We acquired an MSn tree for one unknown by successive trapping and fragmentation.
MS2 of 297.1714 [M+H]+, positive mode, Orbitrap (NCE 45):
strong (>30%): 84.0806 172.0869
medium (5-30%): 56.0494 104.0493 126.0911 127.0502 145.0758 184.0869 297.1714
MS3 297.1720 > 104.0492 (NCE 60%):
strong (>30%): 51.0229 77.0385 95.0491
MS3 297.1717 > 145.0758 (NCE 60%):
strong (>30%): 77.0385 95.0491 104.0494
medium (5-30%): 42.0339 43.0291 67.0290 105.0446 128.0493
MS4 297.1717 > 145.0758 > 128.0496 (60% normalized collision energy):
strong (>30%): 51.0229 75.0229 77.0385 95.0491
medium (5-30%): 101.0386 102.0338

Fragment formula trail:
C17H21N4O+ -(C8H12N2O)-> C9H9N2+ -(H3N)-> C9H6N+
Formula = C17H20N4O
Smiles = CC(=O)N1CCC(Nc2cc(-c3ccccc3)ncn2)CC1
Name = 1-{4-[(6-phenylpyrimidin-4-yl)amino]piperidin-1-yl}ethan-1-one
